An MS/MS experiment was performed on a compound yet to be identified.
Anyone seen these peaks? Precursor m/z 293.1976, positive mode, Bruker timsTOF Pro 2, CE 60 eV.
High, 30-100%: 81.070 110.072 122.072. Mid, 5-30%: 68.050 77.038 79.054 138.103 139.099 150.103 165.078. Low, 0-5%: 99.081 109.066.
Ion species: [M+H]+
Any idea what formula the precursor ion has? C15H25N4O2+
Fragment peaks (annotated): 165.078 C7H9N4O+, 150.103 C8H12N3+, 139.099 C6H11N4+, 122.072 C6H8N3+, 110.072 C5H8N3+, 81.070 C6H9+, 79.054 C6H7+, 68.050 C4H6N+
What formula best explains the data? C15H24N4O2
Inferred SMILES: C1CC(c2nnc(CNC(=O)C3(O)CCCCC3)n2C)C1
